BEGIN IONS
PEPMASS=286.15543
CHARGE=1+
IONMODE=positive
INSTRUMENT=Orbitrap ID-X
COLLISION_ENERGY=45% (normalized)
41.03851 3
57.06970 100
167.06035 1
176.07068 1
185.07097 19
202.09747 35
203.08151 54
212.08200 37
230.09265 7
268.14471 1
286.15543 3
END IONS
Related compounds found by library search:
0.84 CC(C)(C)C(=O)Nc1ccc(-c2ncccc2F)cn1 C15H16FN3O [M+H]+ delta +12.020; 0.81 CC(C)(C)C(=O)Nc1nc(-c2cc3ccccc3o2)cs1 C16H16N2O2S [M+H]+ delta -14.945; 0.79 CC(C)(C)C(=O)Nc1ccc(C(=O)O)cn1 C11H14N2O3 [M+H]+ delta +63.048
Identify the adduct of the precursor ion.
[M+H]+
Neutral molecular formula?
C16H19N3O2
Which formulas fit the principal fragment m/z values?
230.09265 C12H12N3O2+, 212.08200 C12H10N3O+, 202.09747 C11H12N3O+, 185.07097 C11H9N2O+, 57.06970 C4H9+
Detected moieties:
amide, alcohol, pyridine
SMILES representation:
CC(C)(C)C(=O)Nc1ccc(-c2cc(CO)ccn2)cn1
